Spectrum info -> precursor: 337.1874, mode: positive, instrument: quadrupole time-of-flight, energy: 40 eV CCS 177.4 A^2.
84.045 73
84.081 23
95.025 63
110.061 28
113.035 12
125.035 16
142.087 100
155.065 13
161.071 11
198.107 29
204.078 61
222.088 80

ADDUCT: [M+H]+
FORMULA: C16H24N4O4
SMILES: CC1CN(C(=O)N2CCC(n3ccc(C(=O)O)n3)CC2)CC(C)O1
